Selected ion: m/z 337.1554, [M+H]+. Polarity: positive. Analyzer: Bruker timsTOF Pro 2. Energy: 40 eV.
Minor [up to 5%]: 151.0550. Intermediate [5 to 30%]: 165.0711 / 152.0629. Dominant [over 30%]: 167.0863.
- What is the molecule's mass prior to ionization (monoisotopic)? 336.1474
- What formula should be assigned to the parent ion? C20H21N2O3+
- Fragment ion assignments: 167.0863 C13H11+; 165.0711 C13H9+; 152.0629 C12H8+
- Peak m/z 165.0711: C13H9+
- Neutral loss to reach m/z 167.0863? C7H10N2O3
- Neutral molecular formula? C20H20N2O3
- RDBE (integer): 12
- Can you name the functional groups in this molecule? amide; imide; benzene ring
- Structural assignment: CN(Cc1cccc(-c2ccccc2)c1)C(=O)CC1CC(=O)NC1=O
- Which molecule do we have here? N-({[1,1'-biphenyl]-3-yl}methyl)-2-(2,5-dioxopyrrolidin-3-yl)-N-methylacetamide
